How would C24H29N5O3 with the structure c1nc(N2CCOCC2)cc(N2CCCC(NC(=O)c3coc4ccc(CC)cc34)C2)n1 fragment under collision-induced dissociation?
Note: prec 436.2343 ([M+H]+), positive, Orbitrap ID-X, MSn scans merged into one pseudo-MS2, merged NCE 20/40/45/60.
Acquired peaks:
m/z,Rel. Int. %,Ion
67.0290,4,
76.0307,4,
89.0386,4,C7H5+
91.0542,24,C7H7+
102.0463,21,C8H6+
115.0542,22,C9H7+
117.0699,7,C9H9+
130.0413,16,C9H6O+
137.0709,5,
158.0362,6,C10H6O2+
173.0598,98,C11H9O2+
193.1084,37,C9H13N4O+
219.1242,30,C11H15N4O+
247.1555,100,C13H19N4O+
256.1332,9,C16H18NO2+
436.2339,18,C24H30N5O3+
